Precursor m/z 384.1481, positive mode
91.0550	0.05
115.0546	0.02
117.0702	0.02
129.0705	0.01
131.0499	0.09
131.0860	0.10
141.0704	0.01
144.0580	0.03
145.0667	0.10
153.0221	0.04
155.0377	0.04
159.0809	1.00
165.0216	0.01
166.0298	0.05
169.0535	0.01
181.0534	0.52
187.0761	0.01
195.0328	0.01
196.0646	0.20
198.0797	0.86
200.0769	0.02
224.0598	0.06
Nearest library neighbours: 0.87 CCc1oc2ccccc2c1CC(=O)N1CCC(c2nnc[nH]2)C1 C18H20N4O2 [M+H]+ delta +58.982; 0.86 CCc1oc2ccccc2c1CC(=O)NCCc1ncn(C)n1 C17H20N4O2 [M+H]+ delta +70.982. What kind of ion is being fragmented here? [M+H]+. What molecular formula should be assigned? C21H22ClN3O2. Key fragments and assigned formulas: 198.0797 C9H13ClN3+; 196.0646 C9H11ClN3+; 181.0534 C9H10ClN2+; 159.0809 C11H11O+; 131.0860 C10H11+. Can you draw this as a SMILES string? CCc1oc2ccccc2c1CC(=O)N1CCC(c2ncc(Cl)cn2)CC1. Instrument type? Bruker timsTOF Pro 2. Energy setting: 40 eV. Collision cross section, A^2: 195.6.
